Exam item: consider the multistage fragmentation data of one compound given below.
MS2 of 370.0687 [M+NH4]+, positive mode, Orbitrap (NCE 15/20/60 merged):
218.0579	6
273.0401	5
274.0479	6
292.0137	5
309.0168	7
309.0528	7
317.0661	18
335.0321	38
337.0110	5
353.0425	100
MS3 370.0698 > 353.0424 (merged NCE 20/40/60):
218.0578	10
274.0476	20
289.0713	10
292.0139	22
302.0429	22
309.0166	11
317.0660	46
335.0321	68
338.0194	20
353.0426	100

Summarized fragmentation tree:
C16H17ClNO7+ -(H3N)-> C16H14ClO7+
What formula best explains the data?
C16H13ClO7
What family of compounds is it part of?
Phenylpropanoids and polyketides > Isocoumarins and derivatives
Natural-product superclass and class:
Shikimates and Phenylpropanoids > Coumarins > Isocoumarins
Structure, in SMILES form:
COC1=C(Cl)C(C)(O)c2c(oc(=O)c3c(O)cc(OC)cc23)C1=O
What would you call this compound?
(1R)-2-chloro-1,7-dihydroxy-3,9-dimethoxy-1-methylbenzo[c]chromene-4,6-dione
